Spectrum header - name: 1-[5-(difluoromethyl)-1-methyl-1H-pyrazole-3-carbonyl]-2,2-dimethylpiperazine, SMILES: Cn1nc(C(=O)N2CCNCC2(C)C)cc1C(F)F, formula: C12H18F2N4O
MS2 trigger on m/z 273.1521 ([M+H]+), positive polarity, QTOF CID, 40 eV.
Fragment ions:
158.053, Intensität 100 [C6H6F2N3+]; 159.037, Intensität 99 [C6H5F2N2O+]; 202.079, Intensität 33 [C8H10F2N3O+]; 256.125, Intensität 8 [C12H16F2N3O+]; 108.056, Intensität 6 [C5H6N3+]
Collision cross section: 165.5
